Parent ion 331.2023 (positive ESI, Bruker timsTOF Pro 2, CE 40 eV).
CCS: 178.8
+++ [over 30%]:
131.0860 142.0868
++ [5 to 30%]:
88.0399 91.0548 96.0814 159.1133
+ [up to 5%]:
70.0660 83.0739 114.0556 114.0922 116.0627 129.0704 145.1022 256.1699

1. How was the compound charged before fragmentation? [M+H]+
2. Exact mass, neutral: 330.1943
3. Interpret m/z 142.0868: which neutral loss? C12H15NO
4. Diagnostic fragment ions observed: 91.0548 = benzyl/tropylium
5. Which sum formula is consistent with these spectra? C19H26N2O3
6. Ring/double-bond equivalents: 8
7. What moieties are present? carboxylic acid, amide, tertiary amine, benzene ring, piperidine
8. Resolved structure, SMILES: O=C(O)CN1CCC(NC(=O)CC2CCCc3ccccc32)CC1
9. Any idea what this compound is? 2-{4-[2-(1,2,3,4-tetrahydronaphthalen-1-yl)acetamido]piperidin-1-yl}acetic acid
